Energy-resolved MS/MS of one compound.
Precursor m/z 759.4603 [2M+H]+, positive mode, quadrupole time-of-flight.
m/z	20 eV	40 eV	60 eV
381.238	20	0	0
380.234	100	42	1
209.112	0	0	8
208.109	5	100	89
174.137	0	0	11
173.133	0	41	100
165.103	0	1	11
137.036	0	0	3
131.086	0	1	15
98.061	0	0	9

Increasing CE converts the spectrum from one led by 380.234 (C23H30N3O2+) to one led by 173.133 (C13H17+).
Formula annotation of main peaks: 380.234 C23H30N3O2+; 208.109 C10H14N3O2+; 173.133 C13H17+; 165.103 C9H13N2O+; 131.086 C10H11+. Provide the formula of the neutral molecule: C23H29N3O2. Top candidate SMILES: C(=O)(NC1CCCc2ccc(C(C)C)cc21)c1c[nH]c(C(=O)N2CCCC2)c1.
